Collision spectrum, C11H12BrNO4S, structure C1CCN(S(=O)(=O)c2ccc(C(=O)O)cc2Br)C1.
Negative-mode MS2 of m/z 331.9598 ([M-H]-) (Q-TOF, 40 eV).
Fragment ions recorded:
78.919 <100> Br- | 154.950 <79> C6H4Br- | 170.945 <8> C6H4BrO- | 218.912 <74> C6H4BrO2S-
